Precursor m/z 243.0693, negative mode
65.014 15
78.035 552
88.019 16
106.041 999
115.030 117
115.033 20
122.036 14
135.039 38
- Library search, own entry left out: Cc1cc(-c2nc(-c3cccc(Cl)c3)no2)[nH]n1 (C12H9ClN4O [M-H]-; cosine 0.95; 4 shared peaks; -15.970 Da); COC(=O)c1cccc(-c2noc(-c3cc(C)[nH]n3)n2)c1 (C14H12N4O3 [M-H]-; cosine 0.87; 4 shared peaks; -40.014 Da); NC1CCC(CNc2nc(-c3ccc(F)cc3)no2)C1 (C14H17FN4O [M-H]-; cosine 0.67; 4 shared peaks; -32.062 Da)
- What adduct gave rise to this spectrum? [M-H]-
- Monoisotopic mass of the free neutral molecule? 244.0760
- Formulas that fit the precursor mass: C11H16O4S (-1.4 ppm), C12H9FN4O (+2.2 ppm), C10H14FN2O2P (-4.6 ppm), C11H14ClFN2O (-5.3 ppm), C13H18Cl2 (-8.1 ppm); 23 CHNOPSFCl formulas within 10 ppm
- Elemental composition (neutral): C12H9FN4O
- What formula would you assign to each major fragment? 115.030 C7H3N2-
- What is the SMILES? Cc1cc(-c2nc(-c3ccccc3F)no2)[nH]n1
- Instrument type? Bruker timsTOF Pro 2
- Energy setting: 60 eV
- Collision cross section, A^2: 155.7
